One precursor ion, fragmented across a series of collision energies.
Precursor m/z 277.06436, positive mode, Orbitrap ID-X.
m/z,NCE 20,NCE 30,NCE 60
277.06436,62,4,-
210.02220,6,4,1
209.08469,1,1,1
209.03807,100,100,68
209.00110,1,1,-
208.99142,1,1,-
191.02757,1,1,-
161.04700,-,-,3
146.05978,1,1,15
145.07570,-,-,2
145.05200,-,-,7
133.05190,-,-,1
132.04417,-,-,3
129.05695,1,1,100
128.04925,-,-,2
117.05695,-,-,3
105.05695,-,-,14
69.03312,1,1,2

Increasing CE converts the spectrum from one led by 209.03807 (C9H9N2O2S+) to one led by 129.05695 (C9H7N+).
1. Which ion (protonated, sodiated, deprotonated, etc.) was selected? [M+H]+
2. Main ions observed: 209.03807 C9H9N2O2S+; 129.05695 C9H7N+
3. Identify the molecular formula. C13H12N2O3S
4. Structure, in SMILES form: O=C(NS(=O)(=O)c1cccc2ncccc12)C1CC1
